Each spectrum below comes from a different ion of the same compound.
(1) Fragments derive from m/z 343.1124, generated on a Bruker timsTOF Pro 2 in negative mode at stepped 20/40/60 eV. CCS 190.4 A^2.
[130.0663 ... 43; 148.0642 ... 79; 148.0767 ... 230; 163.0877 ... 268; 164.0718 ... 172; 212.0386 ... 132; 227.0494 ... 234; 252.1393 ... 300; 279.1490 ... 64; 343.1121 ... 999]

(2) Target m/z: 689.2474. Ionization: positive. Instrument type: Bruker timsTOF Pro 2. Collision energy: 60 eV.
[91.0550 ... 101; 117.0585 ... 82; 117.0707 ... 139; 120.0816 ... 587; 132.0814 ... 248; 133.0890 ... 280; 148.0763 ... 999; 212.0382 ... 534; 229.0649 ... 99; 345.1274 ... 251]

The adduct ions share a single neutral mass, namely 344.1197 from 343.1124 as [M-H]-; 344.1201 from 689.2474 as [2M+H]+.
FORMULA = C18H20N2O3S
FRAGMENTS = from the [M-H]- precursor, 227.0494 C9H11N2O3S-; 212.0386 C9H10NO3S-; 148.0767 C9H10NO-; 130.0663 C9H8N-
SMILES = c1(C(=O)N(C)C)ccc(S(=O)(=O)NCC2Cc3ccccc32)cc1
